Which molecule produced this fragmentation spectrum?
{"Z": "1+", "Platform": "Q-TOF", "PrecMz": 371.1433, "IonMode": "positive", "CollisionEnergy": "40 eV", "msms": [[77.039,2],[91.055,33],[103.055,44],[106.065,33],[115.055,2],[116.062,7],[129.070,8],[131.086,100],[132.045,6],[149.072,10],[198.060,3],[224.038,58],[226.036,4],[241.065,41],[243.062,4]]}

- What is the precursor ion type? [M+H]+
- Best-fit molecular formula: C20H22N2O3S
- Elucidated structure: O=C(NC1(c2ccccc2)CCC1)c1ccc(N2CCCS2(=O)=O)cc1
